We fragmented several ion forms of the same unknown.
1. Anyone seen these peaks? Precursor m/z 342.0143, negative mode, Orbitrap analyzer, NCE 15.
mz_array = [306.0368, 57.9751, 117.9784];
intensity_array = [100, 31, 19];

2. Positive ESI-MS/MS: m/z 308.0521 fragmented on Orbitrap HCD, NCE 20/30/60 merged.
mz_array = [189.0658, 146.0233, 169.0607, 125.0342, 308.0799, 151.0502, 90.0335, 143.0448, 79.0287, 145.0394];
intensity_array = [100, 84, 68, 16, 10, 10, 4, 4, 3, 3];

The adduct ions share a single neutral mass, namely 307.0449 from 342.0143 as [M+Cl]-, 307.0448 from 308.0521 as [M+H]+.
1. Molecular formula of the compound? C13H13N3O2S2
2. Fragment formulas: from the [M+Cl]- precursor, 306.0368 C13H12N3O2S2-, 117.9784 C3H4NS2-, 57.9751 CNS-
3. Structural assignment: O=c1[nH]c2ccccc2c(=O)n1CCSC1=NCCS1
